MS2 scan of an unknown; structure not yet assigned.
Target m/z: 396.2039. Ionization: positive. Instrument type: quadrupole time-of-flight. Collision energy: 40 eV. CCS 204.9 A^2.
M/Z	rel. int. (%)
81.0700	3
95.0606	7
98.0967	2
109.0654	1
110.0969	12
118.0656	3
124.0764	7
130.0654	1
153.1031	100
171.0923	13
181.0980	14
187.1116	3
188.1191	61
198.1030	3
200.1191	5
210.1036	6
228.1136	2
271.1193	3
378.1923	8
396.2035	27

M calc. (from [M+H]+): 396.2039 - 1.0073 = 395.1966 Da
Accurate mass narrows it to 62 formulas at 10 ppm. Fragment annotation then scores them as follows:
C19H30N3O4P -1.9 ppm, 98%
C21H25N5O3 +2.2 ppm, 100%
C16H26ClN9O +4.4 ppm, 98%
C15H26N9O2P +4.8 ppm, 100%
Candidate C21H25N5O3 preferred (+2.2 ppm, RDBE 12); candidates such as C15H26N9O2P achieve the same coverage only with more heteroatom kinds.
Fragment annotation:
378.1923 C21H24N5O2+, loss of water (H2O)
210.1036 C13H12N3+, loss of C8H14N2O3
188.1191 C11H14N3+, loss of C10H12N2O3
181.0980 C9H13N2O2+, loss of C12H13N3O
171.0923 C11H11N2+, loss of C10H15N3O3
153.1031 C8H13N2O+, loss of C13H13N3O2
124.0764 C7H10NO+, loss of C14H16N4O2
110.0969 C7H12N+, loss of C14H14N4O3
95.0606 C5H7N2+, loss of C16H19N3O3
Fragmentation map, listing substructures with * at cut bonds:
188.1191 *Nc1c(C)nn(-c2ccccc2)c1C
181.0980 *CN1C(=O)NC2(CCCCC2)C1=O
171.0923 *c1c(C)nn(-c2ccccc2)c1C
95.0606 *c1c(C)nn(*)c1C
Confirmed: C1CCCC2(C1)NC(=O)N(CC(=O)Nc1c(C)nn(-c3ccccc3)c1C)C2=O (C21H25N5O3).
